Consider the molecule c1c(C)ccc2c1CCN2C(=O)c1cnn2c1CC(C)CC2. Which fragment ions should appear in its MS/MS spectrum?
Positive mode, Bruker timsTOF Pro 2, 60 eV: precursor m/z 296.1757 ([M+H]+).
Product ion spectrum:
Product m/z	norm. int.
94.0297	8
108.0325	2
117.0582	4
121.0405	100
142.0662	3
163.0875	78
